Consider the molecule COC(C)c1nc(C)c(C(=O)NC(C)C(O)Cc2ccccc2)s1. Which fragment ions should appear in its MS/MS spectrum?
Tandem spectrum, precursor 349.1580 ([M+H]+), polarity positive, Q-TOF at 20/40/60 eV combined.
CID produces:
Ion at 70.995, int. 3.3
Ion at 73.011, int. 10.8
Ion at 84.003, int. 4.8
Ion at 91.055, int. 20.6 = C7H7+
Ion at 113.030, int. 7.1 = C5H7NS+
Ion at 125.030, int. 5.9 = C6H7NS+
Ion at 126.038, int. 76.2 = C6H8NS+
Ion at 128.054, int. 100.0 = C6H10NS+
Ion at 129.065, int. 18.9
Ion at 130.050, int. 5.2
Ion at 146.097, int. 2.9 = C10H12N+
Ion at 147.081, int. 10.6 = C10H11O+
Ion at 152.017, int. 6.4 = C7H6NOS+
Ion at 153.025, int. 8.6 = C7H7NOS+
Ion at 154.033, int. 11.2 = C7H8NOS+
Ion at 164.108, int. 4.3 = C10H14NO+
Ion at 169.044, int. 4.6 = C7H9N2OS+
Ion at 299.121, int. 2.7 = C17H19N2OS+
Ion at 317.132, int. 24.7 = C17H21N2O2S+
Ion at 349.158, int. 9.0 = C18H25N2O3S+
